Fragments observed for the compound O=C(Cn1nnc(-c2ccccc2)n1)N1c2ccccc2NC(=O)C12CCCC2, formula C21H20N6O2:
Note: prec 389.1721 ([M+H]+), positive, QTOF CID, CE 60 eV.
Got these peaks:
mz_array = [104.0497,119.0607,77.0386,145.0765,131.0608,95.0492,135.0560,158.0842]
intensity_array = [1.00,0.51,0.40,0.39,0.33,0.28,0.24,0.22]
